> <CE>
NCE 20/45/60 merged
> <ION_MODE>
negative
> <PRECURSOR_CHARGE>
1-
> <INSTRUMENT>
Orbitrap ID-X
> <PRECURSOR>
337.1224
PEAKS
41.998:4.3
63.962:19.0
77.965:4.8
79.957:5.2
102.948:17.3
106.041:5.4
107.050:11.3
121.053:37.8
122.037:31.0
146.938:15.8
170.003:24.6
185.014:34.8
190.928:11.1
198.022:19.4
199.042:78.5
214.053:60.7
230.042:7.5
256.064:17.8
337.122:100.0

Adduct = [M-H]-
Formula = C16H22N2O4S
Fragments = 214.053 C9H12NO3S-, 199.042 C9H11O3S-, 185.014 C7H7NO3S-, 170.003 C7H6O3S-, 121.053 C7H7NO-
Smiles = CCOc1ccc(S(=O)(=O)NCC(O)c2cccn2C)cc1C
